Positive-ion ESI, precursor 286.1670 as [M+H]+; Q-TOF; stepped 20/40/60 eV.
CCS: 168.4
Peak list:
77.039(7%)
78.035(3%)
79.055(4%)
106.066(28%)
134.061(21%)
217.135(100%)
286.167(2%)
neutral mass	285.1590
fragments	217.135 C13H17N2O+; 134.061 C8H8NO+; 106.066 C7H8N+; 77.039 C6H5+
formula	C15H19N5O
smiles	CCc1cncc(C(=O)N2CCCC2Cn2ccnn2)c1
